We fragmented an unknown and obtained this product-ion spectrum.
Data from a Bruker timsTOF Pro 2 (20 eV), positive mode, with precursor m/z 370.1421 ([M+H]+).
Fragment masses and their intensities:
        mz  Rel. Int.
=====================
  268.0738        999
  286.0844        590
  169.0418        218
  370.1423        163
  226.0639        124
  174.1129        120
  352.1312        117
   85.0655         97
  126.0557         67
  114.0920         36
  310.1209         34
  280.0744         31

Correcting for [M+H]+, the parent compound comes out at 370.1421 - 1.0073 = 369.1348 Da.
86 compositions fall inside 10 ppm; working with C18H24ClNO5 (+1.4 ppm; RDBE 7).
Top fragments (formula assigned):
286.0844 C13H17ClNO4+, loss of C5H8O
268.0738 C13H15ClNO3+, loss of C5H10O2
226.0639 C11H13ClNO2+, loss of C7H12O3
174.1129 C8H16NO3+, loss of C10H9ClO2
169.0418 C9H10ClO+, loss of C9H15NO4
Q: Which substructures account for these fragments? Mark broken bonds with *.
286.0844 *N(CCC(=O)O)C(=O)C(C)Oc1ccc(Cl)c(C)c1
268.0738 *C(=O)CCN(*)C(=O)C(C)Oc1ccc(Cl)c(C)c1
226.0639 *CN(*)C(=O)C(C)Oc1ccc(Cl)c(C)c1
174.1129 *N(CCC(=O)O)C1CCOCC1
This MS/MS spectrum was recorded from Cc1cc(OC(C)C(=O)N(CCC(=O)O)C2CCOCC2)ccc1Cl, which has the formula C18H24ClNO5.
